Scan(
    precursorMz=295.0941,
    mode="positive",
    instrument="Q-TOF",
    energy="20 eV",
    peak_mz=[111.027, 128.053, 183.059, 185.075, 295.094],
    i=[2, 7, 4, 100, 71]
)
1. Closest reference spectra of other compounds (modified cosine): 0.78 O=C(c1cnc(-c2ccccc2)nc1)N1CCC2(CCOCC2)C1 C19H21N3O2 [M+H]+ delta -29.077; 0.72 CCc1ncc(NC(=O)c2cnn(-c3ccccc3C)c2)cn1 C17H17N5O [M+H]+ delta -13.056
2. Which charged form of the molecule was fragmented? [M+H]+
3. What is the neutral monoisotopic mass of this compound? 294.0861
4. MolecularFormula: C14H18N2OS2
5. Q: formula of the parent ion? C14H19N2OS2+
6. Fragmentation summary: 185.075 C8H13N2OS+, 183.059 C8H11N2OS+, 128.053 C6H10NS+
7. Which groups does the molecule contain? amide; thiophene; thiazole
8. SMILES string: CC(C)c1ncc(C(=O)N(C)C(C)c2cccs2)s1
